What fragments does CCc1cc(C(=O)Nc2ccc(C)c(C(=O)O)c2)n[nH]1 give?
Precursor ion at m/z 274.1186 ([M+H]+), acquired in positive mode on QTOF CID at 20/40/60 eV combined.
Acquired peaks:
106.0655 | 6 [C7H8N+]; 108.0320 | 3 [C5H4N2O+]; 123.0558 | 100 [C6H7N2O+]; 134.0606 | 20 [C8H8NO+]; 256.1079 | 3 [C14H14N3O2+]
